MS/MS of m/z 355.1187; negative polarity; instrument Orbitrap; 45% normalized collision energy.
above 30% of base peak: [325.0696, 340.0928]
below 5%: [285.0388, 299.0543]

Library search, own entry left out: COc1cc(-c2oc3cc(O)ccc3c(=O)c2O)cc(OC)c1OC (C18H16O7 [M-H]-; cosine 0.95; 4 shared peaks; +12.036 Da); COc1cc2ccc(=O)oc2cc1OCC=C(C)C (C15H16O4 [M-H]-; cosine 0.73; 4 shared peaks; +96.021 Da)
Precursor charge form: [M-H]-
Which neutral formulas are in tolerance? C20H20O6 (0.0 ppm), C16H16F4N4O (-0.1 ppm), C18H20ClF3N2 (-2.1 ppm), C15H20F4O5 (+3.6 ppm), C11H19F3N6O2S (+4.9 ppm); 44 CHNOPSFCl formulas within 5 ppm
Formula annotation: C20H20O6
